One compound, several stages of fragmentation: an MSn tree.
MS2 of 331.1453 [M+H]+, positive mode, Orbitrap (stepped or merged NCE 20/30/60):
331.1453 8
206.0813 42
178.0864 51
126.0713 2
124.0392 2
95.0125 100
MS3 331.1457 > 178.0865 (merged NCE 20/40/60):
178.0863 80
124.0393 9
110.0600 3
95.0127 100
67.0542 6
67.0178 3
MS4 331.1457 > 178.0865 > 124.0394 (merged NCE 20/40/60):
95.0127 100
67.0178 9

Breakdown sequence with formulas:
C18H20FN2O3+ -(C8H8FNO)-> C10H12NO2+ -(C4H6)-> C6H6NO2+
Formula: C18H19FN2O3
Smiles: CN(C(=O)C1CCN(C(=O)c2ccoc2)CC1)c1ccccc1F
